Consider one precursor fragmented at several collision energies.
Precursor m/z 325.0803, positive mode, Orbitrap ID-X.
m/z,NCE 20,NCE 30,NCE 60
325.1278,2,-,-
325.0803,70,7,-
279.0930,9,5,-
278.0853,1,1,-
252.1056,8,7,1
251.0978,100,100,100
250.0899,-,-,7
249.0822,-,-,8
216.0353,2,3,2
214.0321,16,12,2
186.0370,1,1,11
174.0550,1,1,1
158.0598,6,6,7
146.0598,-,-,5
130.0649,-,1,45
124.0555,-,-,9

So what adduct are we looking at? [M+H]+. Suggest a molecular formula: C18H13FN2OS. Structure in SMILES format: O=C1CSC(c2ccc3ccccc3n2)N1c1ccc(F)cc1. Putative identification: 3-(4-fluorophenyl)-2-(2-quinolinyl)-1,3-thiazolidin-4-one.
